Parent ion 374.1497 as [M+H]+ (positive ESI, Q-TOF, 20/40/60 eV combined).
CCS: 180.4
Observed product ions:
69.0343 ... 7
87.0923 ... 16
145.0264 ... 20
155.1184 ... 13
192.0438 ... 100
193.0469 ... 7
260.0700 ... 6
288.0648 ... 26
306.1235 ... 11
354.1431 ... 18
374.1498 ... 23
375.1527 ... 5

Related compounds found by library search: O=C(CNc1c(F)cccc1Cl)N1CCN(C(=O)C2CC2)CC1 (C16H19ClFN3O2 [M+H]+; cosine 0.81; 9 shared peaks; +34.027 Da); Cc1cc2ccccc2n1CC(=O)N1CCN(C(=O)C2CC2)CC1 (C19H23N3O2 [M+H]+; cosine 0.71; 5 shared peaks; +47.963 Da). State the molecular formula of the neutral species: C17H19F4N3O2. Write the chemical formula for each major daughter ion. 354.1431 C17H19F3N3O2+; 306.1235 C13H16F4N3O+; 155.1184 C8H15N2O+; 145.0264 C7H4F3+; 87.0923 C4H11N2+; 69.0343 C4H5O+. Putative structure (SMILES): N1(C(=O)C2CC2)CCN(C(=O)CNc2cc(C(F)(F)F)ccc2F)CC1.
